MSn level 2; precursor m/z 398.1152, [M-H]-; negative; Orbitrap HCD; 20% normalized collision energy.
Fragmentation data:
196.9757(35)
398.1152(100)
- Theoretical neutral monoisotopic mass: 399.1228
- Formulas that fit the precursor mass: C18H20F3N3O2S (-0.9 ppm), C13H21ClF3N7S (+1.3 ppm), C13H23F5NO5P (-2.3 ppm), C13H15F2N9O4 (+2.4 ppm); 73 CHNOPSFCl formulas within 5 ppm
- So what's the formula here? C18H20F3N3O2S
- Molecular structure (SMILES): Cc1ccc2c(c1)C1CN(C)CCC1N2S(=O)(=O)c1c[nH]c(C(F)(F)F)c1
